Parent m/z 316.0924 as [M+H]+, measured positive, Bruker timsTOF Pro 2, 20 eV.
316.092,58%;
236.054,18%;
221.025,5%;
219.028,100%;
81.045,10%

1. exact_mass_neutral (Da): 315.0842
2. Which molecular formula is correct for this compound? C16H14FN3OS
3. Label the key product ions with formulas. 236.054 C12H11FNOS+, 219.028 C12H8FOS+, 81.045 C4H5N2+
4. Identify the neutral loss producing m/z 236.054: C4H4N2
5. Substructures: amide, benzene ring, thiophene, imidazole, aryl fluoride
6. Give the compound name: 4-(4-fluorophenyl)-N-[(1H-imidazol-2-yl)methyl]-5-methylthiophene-2-carboxamide
7. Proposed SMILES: Cc1sc(C(=O)NCc2ncc[nH]2)cc1-c1ccc(F)cc1
